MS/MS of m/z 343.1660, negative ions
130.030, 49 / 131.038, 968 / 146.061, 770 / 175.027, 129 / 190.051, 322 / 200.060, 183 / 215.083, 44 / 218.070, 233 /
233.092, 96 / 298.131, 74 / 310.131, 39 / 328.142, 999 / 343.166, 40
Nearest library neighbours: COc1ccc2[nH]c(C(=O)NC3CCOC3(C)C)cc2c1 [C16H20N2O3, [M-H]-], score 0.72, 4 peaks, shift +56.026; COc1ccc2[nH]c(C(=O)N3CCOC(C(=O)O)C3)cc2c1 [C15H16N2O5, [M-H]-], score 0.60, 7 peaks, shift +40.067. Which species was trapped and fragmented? [M-H]-. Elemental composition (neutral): C19H24N2O4. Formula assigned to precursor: C19H23N2O4-. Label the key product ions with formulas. 328.142 C18H20N2O4-, 218.070 C11H10N2O3-, 200.060 C11H8N2O2-, 146.061 C9H8NO-, 131.038 C8H5NO-. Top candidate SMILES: COc1ccc2[nH]c(C(=O)N3CCOCC3C3CCCC3O)cc2c1. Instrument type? Bruker timsTOF Pro 2. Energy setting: 40 eV. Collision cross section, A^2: 185.8.
